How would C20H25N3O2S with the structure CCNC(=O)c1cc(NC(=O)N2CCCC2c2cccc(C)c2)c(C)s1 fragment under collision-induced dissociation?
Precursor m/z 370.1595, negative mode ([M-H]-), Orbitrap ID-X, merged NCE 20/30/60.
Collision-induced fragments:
41.9981 (14, CNO-), 91.0548 (2, C7H7-), 112.0221 (4, C5H6NS-), 130.0655 (3, C9H8N-), 132.0813 (6, C9H10N-), 138.0013 (100, C6H4NOS-), 209.0383 (40, C9H9N2O2S-), 299.1219 (4, C17H19N2OS-), 370.1589 (85, C20H24N3O2S-)
